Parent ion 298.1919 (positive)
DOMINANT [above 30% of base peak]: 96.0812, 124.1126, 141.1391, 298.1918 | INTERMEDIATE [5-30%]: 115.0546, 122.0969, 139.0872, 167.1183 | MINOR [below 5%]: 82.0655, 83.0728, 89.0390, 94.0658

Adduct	[M+H]+
Formula	C18H23N3O
Fragments	167.1183 C9H15N2O+, 141.1391 C8H17N2+, 139.0872 C7H11N2O+, 124.1126 C8H14N+, 122.0969 C8H12N+, 115.0546 C9H7+, 96.0812 C6H10N+
Groups	tertiary amine; urea; benzene ring; piperidine; pyrrolidine; alkyne
Smiles	O=C(NCC#Cc1ccccc1)NC1CCN2CCCCC12
Instrument	Bruker timsTOF Pro 2
Collision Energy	stepped 20/40/60 eV
Ccs	176.4
